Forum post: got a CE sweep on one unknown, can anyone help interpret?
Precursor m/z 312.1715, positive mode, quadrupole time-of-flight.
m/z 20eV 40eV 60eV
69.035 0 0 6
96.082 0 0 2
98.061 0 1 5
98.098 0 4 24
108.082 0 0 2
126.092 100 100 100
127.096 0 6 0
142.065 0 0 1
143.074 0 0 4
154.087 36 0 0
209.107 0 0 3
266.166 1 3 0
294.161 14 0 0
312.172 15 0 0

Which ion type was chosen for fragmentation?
[M+H]+
Interpreted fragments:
294.161 C18H20N3O+, 154.087 C8H12NO2+, 126.092 C7H12NO+, 98.098 C6H12N+
Empirical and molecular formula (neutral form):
C18H21N3O2
Structural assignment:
CCC(C(=O)Nc1cc(C)cc2cccnc12)N1CCCC1=O
